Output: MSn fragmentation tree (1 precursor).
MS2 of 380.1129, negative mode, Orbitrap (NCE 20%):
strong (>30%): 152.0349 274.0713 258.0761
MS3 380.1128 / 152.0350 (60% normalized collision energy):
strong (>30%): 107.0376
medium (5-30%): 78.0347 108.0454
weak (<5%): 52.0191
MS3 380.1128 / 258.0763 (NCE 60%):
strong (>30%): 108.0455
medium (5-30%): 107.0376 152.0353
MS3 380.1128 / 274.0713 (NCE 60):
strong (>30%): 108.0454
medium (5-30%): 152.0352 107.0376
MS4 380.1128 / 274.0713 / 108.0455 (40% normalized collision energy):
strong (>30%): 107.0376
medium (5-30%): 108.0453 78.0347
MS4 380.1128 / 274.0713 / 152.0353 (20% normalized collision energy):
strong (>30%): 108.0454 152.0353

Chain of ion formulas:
C21H18NO6-, minus C14H12O3 gives C7H6NO3-
C21H18NO6-, minus C7H6O2 gives C14H12NO4-
C21H18NO6-, minus C7H6O gives C14H12NO5-, minus C8H6O4 gives C6H6NO-
C21H18NO6-, minus C7H6O gives C14H12NO5-, minus C7H6O2 gives C7H6NO3-
- The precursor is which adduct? [M-H]-
- Composition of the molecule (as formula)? C21H19NO6
- What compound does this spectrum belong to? Lavendustin A
- Molecular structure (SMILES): O=C(O)c1cc(N(Cc2ccccc2O)Cc2cc(O)ccc2O)ccc1O
